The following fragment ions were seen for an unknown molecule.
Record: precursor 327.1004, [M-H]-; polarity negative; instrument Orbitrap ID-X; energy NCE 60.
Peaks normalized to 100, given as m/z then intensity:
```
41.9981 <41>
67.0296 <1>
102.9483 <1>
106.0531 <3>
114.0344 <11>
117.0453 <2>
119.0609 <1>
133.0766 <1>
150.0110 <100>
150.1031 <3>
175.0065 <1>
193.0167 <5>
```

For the [M-H]- case the neutral comes to 327.1004 + 1.0073 = 328.1077 Da.
Mass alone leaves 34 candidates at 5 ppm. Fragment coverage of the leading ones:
C18H12N6O +1.3 ppm, 94%
C15H13FN6O2 -2.2 ppm, 99%
C16H17N4O2P -3.8 ppm, 99%
C17H17ClN4O -4.3 ppm, 99%
Same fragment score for C17H17ClN4O and C15H13FN6O2; reported formula C17H17ClN4O (error -4.3 ppm, RDBE 11).
Going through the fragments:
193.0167 C9H6ClN2O-, loss of C8H10N2
150.0110 C8H5ClN-, loss of C9H11N3O
114.0344 C8H4N-, loss of C9H12ClN3O
41.9981 CNO-, loss of C16H16ClN3; cyanate
Structural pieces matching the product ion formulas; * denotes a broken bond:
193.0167 *N(*)C(=O)c1cc2cc(Cl)ccc2[nH]1
150.0110 *c1cc2cc(Cl)ccc2[nH]1
114.0344 *c1ccc2[nH]c(*)cc2c1
Formula C17H17ClN4O - structure c1(Cl)ccc2[nH]c(C(=O)N3CCCCC3c3ncc[nH]3)cc2c1.
